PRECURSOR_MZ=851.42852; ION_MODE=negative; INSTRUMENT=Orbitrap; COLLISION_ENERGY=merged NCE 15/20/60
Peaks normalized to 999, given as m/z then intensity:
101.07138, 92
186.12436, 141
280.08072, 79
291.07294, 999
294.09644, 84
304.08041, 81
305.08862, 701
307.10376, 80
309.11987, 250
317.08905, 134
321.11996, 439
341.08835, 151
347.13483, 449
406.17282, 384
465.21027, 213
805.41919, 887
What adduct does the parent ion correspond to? [M+HCOO]-
So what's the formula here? C42H56F2N8O6
Main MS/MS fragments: 805.41919 C42H55F2N8O6-; 186.12436 C8H16N3O2-; 101.07138 C4H9N2O-
Chemical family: Carboxylic acids and derivatives / Amino acids, peptides, and analogues
Propose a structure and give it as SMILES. c12ccc(F)cc1[nH]c(-c1[nH]c3cc(F)ccc3c1CC1CC(O)CN1C(=O)C(CC)NC(=O)C(C)NC)c2CC1CC(O)CN1C(=O)C(CC)NC(=O)C(C)NC
So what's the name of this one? Birinapant
